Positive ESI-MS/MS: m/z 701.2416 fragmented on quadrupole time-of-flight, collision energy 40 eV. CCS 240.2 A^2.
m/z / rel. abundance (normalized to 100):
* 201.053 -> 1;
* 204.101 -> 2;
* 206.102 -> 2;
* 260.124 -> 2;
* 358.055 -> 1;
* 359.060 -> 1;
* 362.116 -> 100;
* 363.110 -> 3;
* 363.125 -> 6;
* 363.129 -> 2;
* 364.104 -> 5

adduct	[2M+Na]+
formula	C15H21N3O4S
smiles	N(C)(Cc1nc(-c2ccoc2)no1)C1CCCCC1S(C)(=O)=O
